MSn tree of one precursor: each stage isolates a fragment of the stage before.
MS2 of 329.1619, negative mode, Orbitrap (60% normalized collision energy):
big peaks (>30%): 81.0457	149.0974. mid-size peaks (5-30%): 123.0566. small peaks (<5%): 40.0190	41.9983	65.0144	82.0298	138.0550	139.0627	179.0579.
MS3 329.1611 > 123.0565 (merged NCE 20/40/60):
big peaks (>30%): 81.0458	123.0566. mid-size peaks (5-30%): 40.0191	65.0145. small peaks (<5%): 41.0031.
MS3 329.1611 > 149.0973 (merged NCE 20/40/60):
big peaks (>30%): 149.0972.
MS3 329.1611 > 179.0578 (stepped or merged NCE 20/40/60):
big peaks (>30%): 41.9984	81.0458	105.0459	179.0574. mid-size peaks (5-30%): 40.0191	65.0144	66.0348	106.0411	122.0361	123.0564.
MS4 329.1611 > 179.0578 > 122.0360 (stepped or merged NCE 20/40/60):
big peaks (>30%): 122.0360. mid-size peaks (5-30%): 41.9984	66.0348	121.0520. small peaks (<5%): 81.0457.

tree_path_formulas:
C17H21N4O3- -(C7H8N4O2)-> C10H13O-
C17H21N4O3- -(C10H14O)-> C7H7N4O2- -(C2H3NO)-> C5H4N3O-
Which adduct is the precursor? [M-H]-. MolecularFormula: C17H22N4O3. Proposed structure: Cc1ccc(C(C)C)c(OCC(=O)NNC(=O)c2cc(C)[nH]n2)c1.
